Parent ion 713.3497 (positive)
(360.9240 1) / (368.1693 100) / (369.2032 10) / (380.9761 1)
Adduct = [2M+Na]+
Formula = C17H23N5O3
Instrument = Bruker timsTOF Pro 2
Collision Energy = 40 eV
Ccs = 259.6
